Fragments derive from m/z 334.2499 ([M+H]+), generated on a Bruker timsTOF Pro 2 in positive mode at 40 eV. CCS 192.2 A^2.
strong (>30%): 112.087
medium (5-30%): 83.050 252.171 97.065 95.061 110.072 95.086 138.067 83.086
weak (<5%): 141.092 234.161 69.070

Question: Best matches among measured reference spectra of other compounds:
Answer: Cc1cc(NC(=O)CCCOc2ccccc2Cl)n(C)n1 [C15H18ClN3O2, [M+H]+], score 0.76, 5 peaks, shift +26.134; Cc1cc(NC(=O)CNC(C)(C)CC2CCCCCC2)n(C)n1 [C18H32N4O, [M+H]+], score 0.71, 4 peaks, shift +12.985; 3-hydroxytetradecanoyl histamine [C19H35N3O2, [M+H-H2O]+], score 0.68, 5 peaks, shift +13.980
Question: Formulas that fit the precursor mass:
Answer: C16H32FN3O3 (-0.4 ppm), C17H36NO3P (-2.0 ppm), C19H31N3O2 (+3.0 ppm), C14H32ClN7 (+5.6 ppm), C16H35N3O2S (-7.1 ppm); 10 CHNOPSFCl formulas within 10 ppm
Question: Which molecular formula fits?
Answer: C19H31N3O2
Question: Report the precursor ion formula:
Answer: C19H32N3O2+
Question: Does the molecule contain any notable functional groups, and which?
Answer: amide; pyrazole
Question: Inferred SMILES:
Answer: Cc1nn(C2CCCCC2)c(C)c1NC(=O)C(C)C1CCOCC1
